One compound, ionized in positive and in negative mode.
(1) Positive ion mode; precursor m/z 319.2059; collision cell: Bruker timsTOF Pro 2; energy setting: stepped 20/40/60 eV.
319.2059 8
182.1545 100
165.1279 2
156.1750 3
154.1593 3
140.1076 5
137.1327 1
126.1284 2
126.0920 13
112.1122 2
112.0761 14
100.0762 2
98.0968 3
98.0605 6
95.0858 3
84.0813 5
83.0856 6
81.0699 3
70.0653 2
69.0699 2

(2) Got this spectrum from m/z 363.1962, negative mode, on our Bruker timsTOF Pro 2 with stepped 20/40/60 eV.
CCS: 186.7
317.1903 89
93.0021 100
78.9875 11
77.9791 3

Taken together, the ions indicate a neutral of 318.1986 from 319.2059 as [M+H]+, 318.1980 from 363.1962 as [M+HCOO]-.
FORMULA	C15H30N2O3S
FRAGMENTS	from the [M+H]+ precursor, 182.1545 C11H20NO+; 126.0920 C7H12NO+; 112.0761 C6H10NO+; 98.0605 C5H8NO+; 83.0856 C6H11+
SMILES	CC(C)CCC1CCCCN1C(=O)NC(C)CS(C)(=O)=O
